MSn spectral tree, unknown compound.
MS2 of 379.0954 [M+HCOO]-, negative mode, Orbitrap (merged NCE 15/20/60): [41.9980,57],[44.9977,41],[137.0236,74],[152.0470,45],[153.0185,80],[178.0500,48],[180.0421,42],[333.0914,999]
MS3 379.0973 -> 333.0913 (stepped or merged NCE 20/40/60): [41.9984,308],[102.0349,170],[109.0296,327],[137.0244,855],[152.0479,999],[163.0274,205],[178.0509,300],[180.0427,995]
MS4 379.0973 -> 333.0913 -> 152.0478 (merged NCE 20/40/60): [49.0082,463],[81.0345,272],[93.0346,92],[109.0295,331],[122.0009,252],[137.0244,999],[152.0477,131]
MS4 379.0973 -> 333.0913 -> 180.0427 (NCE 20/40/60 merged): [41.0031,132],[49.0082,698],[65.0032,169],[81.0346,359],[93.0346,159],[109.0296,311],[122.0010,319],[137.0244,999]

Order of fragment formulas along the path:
C17H19N2O6S- -(CH2O2)-> C16H17N2O4S- -(C8H9N2OS)-> C8H8O3-
C17H19N2O6S- -(CH2O2)-> C16H17N2O4S- -(C7H9N2S)-> C9H8O4-
formula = C16H18N2O4S
smiles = c1c(C(=O)NN=Cc2ccsc2C)cc(OC)c(OC)c1OC
